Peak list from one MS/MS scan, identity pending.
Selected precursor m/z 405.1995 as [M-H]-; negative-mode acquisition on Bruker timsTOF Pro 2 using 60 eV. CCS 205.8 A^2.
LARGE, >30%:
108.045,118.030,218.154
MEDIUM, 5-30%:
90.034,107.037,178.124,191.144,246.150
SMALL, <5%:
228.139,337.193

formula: C22H28F2N2O3
name: 4-[(adamantan-1-yl)formamido]-N-[2-(difluoromethoxy)phenyl]butanamide
smiles: O=C(CCCNC(=O)C12CC3CC(CC(C3)C1)C2)Nc1ccccc1OC(F)F
